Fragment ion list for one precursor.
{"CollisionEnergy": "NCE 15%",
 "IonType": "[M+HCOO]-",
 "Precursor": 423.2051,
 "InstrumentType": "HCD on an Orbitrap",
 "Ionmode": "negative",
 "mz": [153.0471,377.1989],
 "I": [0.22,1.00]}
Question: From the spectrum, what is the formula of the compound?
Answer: C19H27FN4O3
Question: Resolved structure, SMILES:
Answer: NC(=O)c1ccc(F)c(NC(=O)NCC2(N3CCOCC3)CCCCC2)c1
